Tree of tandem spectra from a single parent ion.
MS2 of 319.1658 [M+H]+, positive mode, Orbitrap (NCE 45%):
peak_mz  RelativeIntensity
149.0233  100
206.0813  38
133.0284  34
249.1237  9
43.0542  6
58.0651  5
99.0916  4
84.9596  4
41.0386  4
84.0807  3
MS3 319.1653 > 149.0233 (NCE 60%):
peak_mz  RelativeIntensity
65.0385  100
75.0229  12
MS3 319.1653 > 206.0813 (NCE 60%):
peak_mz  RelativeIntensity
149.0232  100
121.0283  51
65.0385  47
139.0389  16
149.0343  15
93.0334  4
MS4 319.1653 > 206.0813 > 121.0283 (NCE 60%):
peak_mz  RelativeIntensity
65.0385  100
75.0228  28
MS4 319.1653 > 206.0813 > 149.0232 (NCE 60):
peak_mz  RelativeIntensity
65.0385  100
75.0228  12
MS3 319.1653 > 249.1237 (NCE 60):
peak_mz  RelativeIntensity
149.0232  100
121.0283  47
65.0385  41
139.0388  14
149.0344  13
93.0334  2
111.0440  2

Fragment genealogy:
C17H23N2O4+ -(C9H18N2O)-> C8H5O3+
C17H23N2O4+ -(C6H11NO)-> C11H12NO3+ -(C4H7NO)-> C7H5O2+
C17H23N2O4+ -(C6H11NO)-> C11H12NO3+ -(C3H7N)-> C8H5O3+
C17H23N2O4+ -(C4H6O)-> C13H17N2O3+
Suggest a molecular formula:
C17H22N2O4
SMILES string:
CC(C)C(=O)N1CCCN(C(=O)c2cccc(C(=O)O)c2)CC1
